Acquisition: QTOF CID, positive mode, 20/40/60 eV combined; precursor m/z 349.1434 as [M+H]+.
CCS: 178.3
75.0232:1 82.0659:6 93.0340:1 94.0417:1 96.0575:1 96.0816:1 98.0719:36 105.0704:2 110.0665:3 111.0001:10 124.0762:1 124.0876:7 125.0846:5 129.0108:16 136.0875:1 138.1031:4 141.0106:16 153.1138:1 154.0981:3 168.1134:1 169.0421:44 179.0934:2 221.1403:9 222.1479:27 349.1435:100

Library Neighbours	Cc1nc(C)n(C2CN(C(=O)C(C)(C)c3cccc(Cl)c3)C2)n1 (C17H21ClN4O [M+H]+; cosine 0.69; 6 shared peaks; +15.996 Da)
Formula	C17H21ClN4O2
Fragments	221.1403 C11H17N4O+; 169.0421 C9H10ClO+; 138.1031 C7H12N3+; 129.0108 C6H6ClO+; 124.0876 C6H10N3+; 111.0001 C6H4Cl+; 98.0719 C4H8N3+; 82.0659 C5H8N+
Smiles	Cc1nc(C)n(C2CN(C(=O)C(C)(C)Oc3cccc(Cl)c3)C2)n1
Name	2-(3-chlorophenoxy)-1-[3-(3,5-dimethyl-1H-1,2,4-triazol-1-yl)azetidin-1-yl]-2-methylpropan-1-one
